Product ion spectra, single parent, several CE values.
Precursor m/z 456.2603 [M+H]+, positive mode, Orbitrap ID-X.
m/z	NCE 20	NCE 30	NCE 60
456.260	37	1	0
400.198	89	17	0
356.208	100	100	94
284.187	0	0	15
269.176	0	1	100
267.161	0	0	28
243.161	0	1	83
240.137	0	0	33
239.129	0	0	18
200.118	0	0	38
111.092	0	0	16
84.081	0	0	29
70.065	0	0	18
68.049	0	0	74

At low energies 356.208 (C19H26N5O2+) dominates the spectrum; 269.176 (C16H21N4+) does so at high energies.
Formula	C24H33N5O4
Smiles	Cc1cc(N2CCN(C3CC(C(=O)O)N(C(=O)OC(C)(C)C)C3)CC2)n(-c2ccccc2)n1
